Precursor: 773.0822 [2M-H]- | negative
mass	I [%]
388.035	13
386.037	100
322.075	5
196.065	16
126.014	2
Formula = C18H14ClN3O3S
Fragments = 386.037 C18H13ClN3O3S-
Rdbe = 13
Smiles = O=C(Nc1cccnc1)c1cccc(S(=O)(=O)Nc2cccc(Cl)c2)c1
Instrument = Bruker timsTOF Pro 2
Collision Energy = 60 eV
Ccs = 267.3
